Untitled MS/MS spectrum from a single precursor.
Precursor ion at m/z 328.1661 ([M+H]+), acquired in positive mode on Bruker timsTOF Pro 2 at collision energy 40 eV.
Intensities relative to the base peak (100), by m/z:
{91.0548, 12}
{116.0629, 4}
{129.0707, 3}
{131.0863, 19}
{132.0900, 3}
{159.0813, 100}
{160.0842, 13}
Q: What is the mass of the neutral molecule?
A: 327.1583
Q: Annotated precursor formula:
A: C18H22N3O3+
Q: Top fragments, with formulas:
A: 159.0813 C11H11O+; 131.0863 C10H11+; 129.0707 C10H9+; 116.0629 C9H8+; 91.0548 C7H7+
Q: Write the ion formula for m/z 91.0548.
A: C7H7+
Q: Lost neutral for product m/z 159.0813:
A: C7H11N3O2
Q: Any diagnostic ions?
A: 91.0548 = benzyl/tropylium
Q: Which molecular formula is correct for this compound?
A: C18H21N3O3
Q: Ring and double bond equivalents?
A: 10
Q: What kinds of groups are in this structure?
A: amide, alcohol, benzene ring, pyrrolidine
Q: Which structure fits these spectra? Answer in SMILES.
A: Cc1noc(C2CC(O)CN2C(=O)c2ccc3c(c2)CCCC3)n1
